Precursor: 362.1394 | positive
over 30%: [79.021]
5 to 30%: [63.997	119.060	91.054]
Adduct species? [M+Na]+
Theoretical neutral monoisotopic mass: 339.1504
Molecular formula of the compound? C17H25NO4S
Structure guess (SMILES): C=CC(C)C(NS(=O)(=O)c1ccc(C)cc1)C(=O)OC(C)(C)C
MS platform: Orbitrap ID-X
Collision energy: 60% (normalized)
